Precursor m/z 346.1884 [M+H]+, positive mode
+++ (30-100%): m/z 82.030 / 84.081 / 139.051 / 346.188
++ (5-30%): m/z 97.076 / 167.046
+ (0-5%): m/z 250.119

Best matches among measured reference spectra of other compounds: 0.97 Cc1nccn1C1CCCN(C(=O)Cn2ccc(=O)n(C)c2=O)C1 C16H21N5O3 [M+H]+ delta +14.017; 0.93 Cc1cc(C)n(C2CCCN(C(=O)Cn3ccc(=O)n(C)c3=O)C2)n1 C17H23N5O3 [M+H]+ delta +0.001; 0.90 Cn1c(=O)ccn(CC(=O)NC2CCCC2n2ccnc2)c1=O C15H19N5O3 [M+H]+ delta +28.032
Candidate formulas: C16H28ClN3O3 (-2.3 ppm), C17H23N5O3 (+3.0 ppm), C17H31NO2S2 (+4.4 ppm), C17H23F4N3 (-4.9 ppm), C14H27N5O3S (-6.8 ppm); 36 CHNOPSFCl formulas within 10 ppm
Top-ranked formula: C17H23N5O3
Identify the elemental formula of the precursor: C17H24N5O3+
Key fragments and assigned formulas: 139.051 C6H7N2O2+, 84.081 C5H10N+, 82.030 C4H4NO+
Anyone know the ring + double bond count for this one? 9
functional_groups: amide, piperidine, imidazole, pyrimidine
Propose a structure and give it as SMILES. CCc1nccn1C1CCCN(C(=O)Cn2ccc(=O)n(C)c2=O)C1
Which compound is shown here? 1-{2-[3-(2-ethyl-1H-imidazol-1-yl)piperidin-1-yl]-2-oxoethyl}-3-methyl-1,2,3,4-tetrahydropyrimidine-2,4-dione
Which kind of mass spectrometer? Bruker timsTOF Pro 2
CE: stepped 20/40/60 eV
CCS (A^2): 179.1
